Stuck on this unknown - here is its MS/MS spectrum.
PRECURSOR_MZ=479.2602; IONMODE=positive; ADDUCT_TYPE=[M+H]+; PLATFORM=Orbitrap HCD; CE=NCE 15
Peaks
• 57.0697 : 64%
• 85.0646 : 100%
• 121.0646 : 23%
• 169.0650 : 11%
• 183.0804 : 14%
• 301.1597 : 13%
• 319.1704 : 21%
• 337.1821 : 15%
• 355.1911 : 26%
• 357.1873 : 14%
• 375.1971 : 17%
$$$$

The [M+H]+ assignment implies a neutral mass of 479.2602 - 1.0073 = 478.2529 Da.
Accurate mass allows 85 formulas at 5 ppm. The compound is C27H36F2O5 (-0.3 ppm, 9 rings plus double bonds).
Product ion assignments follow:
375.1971 C22H28FO4+, loss of C5H9FO
357.1873 C19H27F2O4+, loss of C8H10O
319.1704 C19H24FO3+, loss of C8H13FO2
301.1597 C19H22FO2+, loss of C8H15FO3
121.0646 C8H9O+, loss of C19H28F2O4
85.0646 C5H9O+, loss of C22H28F2O4
57.0697 C4H9+, loss of C23H28F2O5; butyl cation
Fragment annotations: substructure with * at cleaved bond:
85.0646 *C(=O)CCCC
57.0697 *CCCC
It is diflucortolone valerate, C27H36F2O5; SMILES string C(=O)(CCCC)OCC(=O)C1C(C)CC2C3CC(F)C4=CC(=O)C=CC4(C)C3(F)C(O)CC21C.
Based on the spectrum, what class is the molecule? Lipids and lipid-like molecules > Steroids and steroid derivatives > Pregnane steroids
